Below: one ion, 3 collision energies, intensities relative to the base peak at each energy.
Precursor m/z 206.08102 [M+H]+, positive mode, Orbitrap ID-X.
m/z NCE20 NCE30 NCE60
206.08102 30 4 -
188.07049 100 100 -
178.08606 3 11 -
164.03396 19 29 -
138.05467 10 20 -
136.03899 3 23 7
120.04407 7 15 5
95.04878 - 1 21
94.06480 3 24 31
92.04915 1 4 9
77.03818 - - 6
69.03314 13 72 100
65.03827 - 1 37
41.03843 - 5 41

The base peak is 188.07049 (C11H10NO2+) when the collision energy is low and 69.03314 (C4H5O+) when it is high.
{"fragments": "188.07049 C11H10NO2+; 178.08606 C10H12NO2+; 164.03396 C8H6NO3+; 138.05467 C7H8NO2+; 136.03899 C7H6NO2+; 120.04407 C7H6NO+; 95.04878 C6H7O+; 94.06480 C6H8N+", "formula": "C11H11NO3", "smiles": "O=C(O)c1cccc(NC(=O)C2CC2)c1"}
